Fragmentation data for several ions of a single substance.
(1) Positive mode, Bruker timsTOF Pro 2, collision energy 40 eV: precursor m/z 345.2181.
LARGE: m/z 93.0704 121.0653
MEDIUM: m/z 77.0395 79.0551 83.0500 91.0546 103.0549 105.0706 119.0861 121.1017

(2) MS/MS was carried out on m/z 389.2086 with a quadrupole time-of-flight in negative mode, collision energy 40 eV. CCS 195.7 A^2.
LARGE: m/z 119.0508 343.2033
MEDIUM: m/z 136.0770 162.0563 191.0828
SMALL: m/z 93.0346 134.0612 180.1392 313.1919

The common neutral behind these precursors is 344.2108 from 345.2181 as [M+H]+, 344.2104 from 389.2086 as [M+HCOO]-.
{"formula": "C20H28N2O3", "fragments": "from the [M+HCOO]- precursor, 343.2033 C20H27N2O3-, 191.0828 C10H11N2O2-, 162.0563 C9H8NO2-, 136.0770 C8H10NO-, 119.0508 C8H7O-", "smiles": "Oc1cccc(C(C)NC(=O)N2CC3(CCC3)C2C2CCOCC2)c1", "name": "N-[(1S)-1-(3-hydroxyphenyl)ethyl]-1-(oxan-4-yl)-2-azaspiro[3.3]heptane-2-carboxamide"}
